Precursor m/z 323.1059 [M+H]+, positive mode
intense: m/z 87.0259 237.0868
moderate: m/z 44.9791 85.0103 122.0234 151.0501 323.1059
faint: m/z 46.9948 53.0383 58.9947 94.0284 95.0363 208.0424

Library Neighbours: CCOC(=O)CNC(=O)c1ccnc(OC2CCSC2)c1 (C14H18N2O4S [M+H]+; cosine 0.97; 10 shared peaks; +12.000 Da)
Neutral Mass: 322.0987
Candidate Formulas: C15H18N2O4S (-0.3 ppm), C9H17F3N2O7 (-0.5 ppm), C14H16FN4O2P (-2.7 ppm), C9H21Cl2FN4O3 (+3.6 ppm), C12H19FN2O5S (-3.9 ppm); 35 CHNOPSFCl formulas within 5 ppm
Formula: C15H18N2O4S
Smiles: COC(=O)C1CN(C(=O)c2ccnc(OC3CCSC3)c2)C1
Instrument: Orbitrap ID-X
Collision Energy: stepped or merged NCE 15/20/60
